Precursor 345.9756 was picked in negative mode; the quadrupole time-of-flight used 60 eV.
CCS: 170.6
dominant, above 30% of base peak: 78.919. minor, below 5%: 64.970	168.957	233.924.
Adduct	[M-H]-
Formula	C12H14BrNO4S
Rdbe	6
Groups	carboxylic acid; sulfonamide; benzene ring; aryl bromide
Smiles	C1CCC(NS(=O)(=O)c2ccc(C(=O)O)cc2Br)C1
